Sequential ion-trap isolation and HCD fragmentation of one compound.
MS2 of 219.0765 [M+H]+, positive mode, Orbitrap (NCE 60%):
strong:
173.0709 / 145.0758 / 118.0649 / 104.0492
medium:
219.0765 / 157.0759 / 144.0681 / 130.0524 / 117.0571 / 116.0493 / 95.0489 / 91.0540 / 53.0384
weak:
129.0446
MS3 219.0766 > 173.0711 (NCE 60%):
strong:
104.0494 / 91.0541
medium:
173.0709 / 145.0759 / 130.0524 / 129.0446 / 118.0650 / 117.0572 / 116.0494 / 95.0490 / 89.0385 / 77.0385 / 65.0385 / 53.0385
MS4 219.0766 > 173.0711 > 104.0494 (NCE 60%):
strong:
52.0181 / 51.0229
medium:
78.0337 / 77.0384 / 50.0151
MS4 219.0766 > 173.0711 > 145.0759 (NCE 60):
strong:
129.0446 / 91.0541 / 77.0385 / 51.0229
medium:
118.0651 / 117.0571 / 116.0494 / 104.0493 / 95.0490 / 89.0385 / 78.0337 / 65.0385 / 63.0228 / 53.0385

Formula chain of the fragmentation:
C11H11N2O3+ -(CH2O2)-> C10H9N2O+ -(CO)-> C9H9N2+
Q: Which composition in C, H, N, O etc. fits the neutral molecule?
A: C11H10N2O3
Q: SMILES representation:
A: Cc1ccc2c(=O)c(C(=O)O)cn(C)c2n1
Q: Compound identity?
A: 1,7-dimethyl-4-oxo-1,4-dihydro-1,8-naphthyridine-3-carboxylic acid
